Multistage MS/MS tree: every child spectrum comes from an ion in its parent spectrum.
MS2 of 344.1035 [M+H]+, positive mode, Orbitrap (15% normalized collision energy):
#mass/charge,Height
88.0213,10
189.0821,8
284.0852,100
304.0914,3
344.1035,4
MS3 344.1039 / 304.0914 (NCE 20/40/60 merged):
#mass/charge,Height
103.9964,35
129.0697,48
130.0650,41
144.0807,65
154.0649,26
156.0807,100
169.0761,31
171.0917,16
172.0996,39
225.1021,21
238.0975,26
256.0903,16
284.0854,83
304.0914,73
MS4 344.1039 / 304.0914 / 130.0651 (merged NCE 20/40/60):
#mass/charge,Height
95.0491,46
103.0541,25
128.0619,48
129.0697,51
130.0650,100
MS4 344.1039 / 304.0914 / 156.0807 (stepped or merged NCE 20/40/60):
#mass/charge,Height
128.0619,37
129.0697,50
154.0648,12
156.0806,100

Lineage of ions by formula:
C15H17F3N3OS+, minus F2H2 gives C15H15FN3OS+, minus C6H7FN2OS gives C9H8N+
Formula	C15H16F3N3OS
Smiles	O=C(NCCc1c(C(F)(F)F)[nH]c2ccccc12)C1CSCN1
